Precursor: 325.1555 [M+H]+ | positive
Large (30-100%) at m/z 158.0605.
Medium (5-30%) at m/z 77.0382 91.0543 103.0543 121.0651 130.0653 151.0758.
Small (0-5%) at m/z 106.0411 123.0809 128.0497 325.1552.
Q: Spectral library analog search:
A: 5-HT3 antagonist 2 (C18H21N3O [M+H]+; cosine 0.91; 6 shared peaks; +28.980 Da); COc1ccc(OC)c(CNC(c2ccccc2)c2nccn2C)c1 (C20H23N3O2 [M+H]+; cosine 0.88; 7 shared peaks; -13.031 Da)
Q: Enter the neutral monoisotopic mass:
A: 324.1474
Q: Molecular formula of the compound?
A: C19H20N2O3
Q: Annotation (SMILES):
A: COc1ccc(OC)c(CNC(=O)c2cn(C)c3ccccc23)c1
Q: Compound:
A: N-[(2,5-dimethoxyphenyl)methyl]-1-methyl-1H-indole-3-carboxamide
Q: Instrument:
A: Bruker timsTOF Pro 2
Q: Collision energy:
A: stepped 20/40/60 eV
Q: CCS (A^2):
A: 179.6
